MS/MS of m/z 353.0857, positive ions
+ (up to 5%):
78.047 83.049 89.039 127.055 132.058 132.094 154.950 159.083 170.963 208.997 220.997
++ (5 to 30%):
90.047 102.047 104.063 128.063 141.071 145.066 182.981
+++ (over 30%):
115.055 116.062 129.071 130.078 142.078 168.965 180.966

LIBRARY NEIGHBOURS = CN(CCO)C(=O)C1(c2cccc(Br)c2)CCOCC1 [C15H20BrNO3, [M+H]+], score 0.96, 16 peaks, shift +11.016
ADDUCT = [M+H]+
FORMULA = C16H21BrN2O2
SMILES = c1ccc(C2(C(=O)N3CCC(N)C3)CCOCC2)cc1Br
INSTRUMENT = Bruker timsTOF Pro 2
COLLISION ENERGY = 60 eV
CCS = 170.1
